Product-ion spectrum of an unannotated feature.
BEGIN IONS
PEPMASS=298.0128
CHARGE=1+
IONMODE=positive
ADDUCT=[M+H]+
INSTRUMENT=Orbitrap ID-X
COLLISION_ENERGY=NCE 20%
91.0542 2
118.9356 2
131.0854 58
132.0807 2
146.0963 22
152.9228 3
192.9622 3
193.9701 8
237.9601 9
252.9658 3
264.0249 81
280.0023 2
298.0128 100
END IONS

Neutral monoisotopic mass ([M+H]+): 298.0128 - 1.0073 = 297.0055 Da
Formula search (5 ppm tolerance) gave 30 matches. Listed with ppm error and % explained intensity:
C5H14Cl2FN5S2 +1.2 ppm, 86%
C10H13ClFNO2S2 -1.7 ppm, 88%
C13H12ClNOS2 +2.2 ppm, 88%
C12H12NO2PS2 +2.7 ppm, 88%
Candidates C13H12ClNOS2 and C12H12NO2PS2 share identical fragment coverage; final call C13H12ClNOS2 (+2.2 ppm, RDBE 8).
Top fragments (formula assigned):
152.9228 C3H2ClOS2+, loss of C10H11N
146.0963 C10H12N+, loss of C3HClOS2
131.0854 C10H11+, loss of C3H2ClNOS2
Pretty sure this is CC1c2ccccc2CCN1c1ssc(=O)c1Cl - formula checks out as C13H12ClNOS2.
